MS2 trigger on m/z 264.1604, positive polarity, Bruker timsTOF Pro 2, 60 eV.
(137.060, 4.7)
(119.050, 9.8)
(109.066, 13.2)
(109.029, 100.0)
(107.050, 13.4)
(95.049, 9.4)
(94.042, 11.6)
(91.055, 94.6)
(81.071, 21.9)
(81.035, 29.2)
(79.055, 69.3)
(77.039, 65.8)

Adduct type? [M+H]+
Elemental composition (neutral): C15H21NO3
Note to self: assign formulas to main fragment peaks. 109.066 C7H9O+; 109.029 C6H5O2+; 107.050 C7H7O+; 91.055 C7H7+; 81.071 C6H9+; 81.035 C5H5O+; 79.055 C6H7+; 77.039 C6H5+
Deduced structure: CC(C)c1ccoc1C(=O)N1CCOC(C2CC2)C1
